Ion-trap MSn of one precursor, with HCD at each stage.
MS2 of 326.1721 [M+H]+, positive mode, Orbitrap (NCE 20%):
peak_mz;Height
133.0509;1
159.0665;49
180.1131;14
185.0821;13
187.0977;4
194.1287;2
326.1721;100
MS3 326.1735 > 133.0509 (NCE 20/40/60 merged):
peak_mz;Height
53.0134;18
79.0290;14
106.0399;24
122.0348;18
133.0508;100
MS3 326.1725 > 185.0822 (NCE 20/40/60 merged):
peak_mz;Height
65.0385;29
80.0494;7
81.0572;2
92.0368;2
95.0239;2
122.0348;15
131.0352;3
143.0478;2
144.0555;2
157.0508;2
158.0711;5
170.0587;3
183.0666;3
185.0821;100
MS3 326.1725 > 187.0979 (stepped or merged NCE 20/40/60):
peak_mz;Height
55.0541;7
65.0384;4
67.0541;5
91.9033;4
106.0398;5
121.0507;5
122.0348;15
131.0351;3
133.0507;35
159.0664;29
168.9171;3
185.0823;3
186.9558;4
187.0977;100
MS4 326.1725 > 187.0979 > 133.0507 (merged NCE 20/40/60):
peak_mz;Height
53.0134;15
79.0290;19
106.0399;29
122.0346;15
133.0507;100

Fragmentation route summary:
C16H20N7O+ -(C10H15N3O)-> C6H5N4+
C16H20N7O+ -(C6H11N3O)-> C10H9N4+
C16H20N7O+ -(C6H9N3O)-> C10H11N4+ -(C4H6)-> C6H5N4+
FORMULA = C16H19N7O
SMILES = Cn1nc(C2CCN(c3nccc(C#N)n3)CC2)n(C2CC2)c1=O
NAME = 2-[4-(4-cyclopropyl-1-methyl-5-oxo-4,5-dihydro-1H-1,2,4-triazol-3-yl)piperidin-1-yl]pyrimidine-4-carbonitrile
